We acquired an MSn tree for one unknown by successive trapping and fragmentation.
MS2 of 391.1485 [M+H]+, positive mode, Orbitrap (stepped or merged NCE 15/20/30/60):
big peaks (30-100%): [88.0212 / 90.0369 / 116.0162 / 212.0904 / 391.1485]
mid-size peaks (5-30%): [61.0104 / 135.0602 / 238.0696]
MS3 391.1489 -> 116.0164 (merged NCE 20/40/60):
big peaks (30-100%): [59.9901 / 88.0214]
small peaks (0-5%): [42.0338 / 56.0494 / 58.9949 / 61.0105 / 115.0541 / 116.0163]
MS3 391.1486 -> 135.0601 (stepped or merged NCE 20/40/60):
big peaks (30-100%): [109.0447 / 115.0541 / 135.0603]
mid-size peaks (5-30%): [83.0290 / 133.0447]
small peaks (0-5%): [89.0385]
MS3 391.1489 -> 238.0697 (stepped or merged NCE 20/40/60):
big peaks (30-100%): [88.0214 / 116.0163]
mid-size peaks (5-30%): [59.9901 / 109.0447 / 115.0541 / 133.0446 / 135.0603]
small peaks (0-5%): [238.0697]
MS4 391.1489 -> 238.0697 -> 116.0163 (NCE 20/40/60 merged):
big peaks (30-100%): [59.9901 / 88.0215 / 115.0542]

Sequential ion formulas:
C20H24FN2O3S+ -(C16H18FNO2)-> C4H6NOS+
C20H24FN2O3S+ -(C11H16N2O3S)-> C9H8F+
C20H24FN2O3S+ -(C8H11NO2)-> C12H13FNOS+ -(C8H7F)-> C4H6NOS+
{"formula": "C20H23FN2O3S", "smiles": "COc1ccc(NC(=O)N2CCSC(c3ccccc3F)CC2)cc1OC", "name": "N-(3,4-dimethoxyphenyl)-7-(2-fluorophenyl)-1,4-thiazepane-4-carboxamide"}
